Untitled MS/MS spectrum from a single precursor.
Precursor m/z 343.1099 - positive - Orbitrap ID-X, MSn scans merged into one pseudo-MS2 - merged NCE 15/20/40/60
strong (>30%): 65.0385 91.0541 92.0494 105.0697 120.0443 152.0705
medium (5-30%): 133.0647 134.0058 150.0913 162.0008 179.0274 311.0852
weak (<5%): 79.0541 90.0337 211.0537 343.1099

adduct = [M+H]+
formula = C18H18N2O3S
groups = ester, amide, methoxy, aniline nitrogen, benzene ring
smiles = c1cccc(CCC(=O)NC(=S)Nc2ccccc2C(=O)OC)c1
